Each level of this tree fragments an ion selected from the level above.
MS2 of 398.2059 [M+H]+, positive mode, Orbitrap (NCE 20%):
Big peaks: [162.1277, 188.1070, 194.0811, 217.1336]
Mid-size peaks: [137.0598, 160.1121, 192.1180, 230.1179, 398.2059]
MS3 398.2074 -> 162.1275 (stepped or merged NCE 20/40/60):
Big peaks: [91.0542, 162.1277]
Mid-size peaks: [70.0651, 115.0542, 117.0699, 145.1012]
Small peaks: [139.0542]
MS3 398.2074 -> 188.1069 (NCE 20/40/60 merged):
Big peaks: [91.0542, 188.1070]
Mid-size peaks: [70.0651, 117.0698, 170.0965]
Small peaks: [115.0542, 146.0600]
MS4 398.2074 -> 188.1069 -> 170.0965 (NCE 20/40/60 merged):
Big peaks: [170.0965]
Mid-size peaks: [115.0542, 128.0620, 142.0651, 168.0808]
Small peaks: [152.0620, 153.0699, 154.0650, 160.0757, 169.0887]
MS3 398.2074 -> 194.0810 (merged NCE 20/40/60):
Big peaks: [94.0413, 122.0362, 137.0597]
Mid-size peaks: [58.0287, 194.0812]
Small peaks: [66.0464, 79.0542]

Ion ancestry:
C22H28N3O4+ -(C11H12N2O4)-> C11H16N+
C22H28N3O4+ -(C10H14N2O3)-> C12H14NO+ -(H2O)-> C12H12N+
C22H28N3O4+ -(C12H16N2O)-> C10H12NO3+
Formula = C22H27N3O4
Smiles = COc1cc(CNC(=O)N2CCCC2Cc2ccccc2)ccc1OCC(N)=O
